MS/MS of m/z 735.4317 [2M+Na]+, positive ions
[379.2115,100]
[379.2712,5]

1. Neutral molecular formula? C20H28N4O2
2. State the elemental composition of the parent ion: C40H56N8NaO4+
3. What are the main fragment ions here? 379.2115 C20H28N4NaO2+
4. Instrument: Bruker timsTOF Pro 2
5. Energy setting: 20 eV
6. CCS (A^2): 271.7
